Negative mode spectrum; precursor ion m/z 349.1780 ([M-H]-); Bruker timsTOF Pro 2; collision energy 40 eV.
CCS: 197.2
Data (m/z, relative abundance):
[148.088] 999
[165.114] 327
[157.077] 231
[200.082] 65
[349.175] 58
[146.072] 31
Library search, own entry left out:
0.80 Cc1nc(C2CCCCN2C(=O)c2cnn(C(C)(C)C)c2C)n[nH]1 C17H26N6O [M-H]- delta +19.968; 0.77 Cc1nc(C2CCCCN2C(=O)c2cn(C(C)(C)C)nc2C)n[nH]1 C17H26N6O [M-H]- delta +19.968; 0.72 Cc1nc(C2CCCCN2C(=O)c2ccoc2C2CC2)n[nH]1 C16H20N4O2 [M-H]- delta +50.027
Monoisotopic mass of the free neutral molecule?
350.1855
Which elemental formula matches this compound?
C19H22N6O
Structure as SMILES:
Cc1nc(C2CCCCN2C(=O)c2cnn(Cc3ccccc3)c2)n[nH]1
